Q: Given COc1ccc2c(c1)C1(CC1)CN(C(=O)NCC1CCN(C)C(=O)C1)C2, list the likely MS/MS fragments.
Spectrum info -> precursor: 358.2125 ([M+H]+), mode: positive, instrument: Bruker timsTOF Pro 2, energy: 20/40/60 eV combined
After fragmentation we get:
S (>30%): m/z 158.073 169.098 [C8H13N2O2+] 173.097 [C12H13O+] 190.124 [C12H16NO+] 358.214 [C20H28N3O3+]
M (5-30%): m/z 115.055 [C9H7+] 128.063 [C10H8+] 130.077 [C10H10+] 141.070 [C11H9+] 143.050 [C10H7O+] 160.077 [C10H10NO+] 188.108 [C12H14NO+]
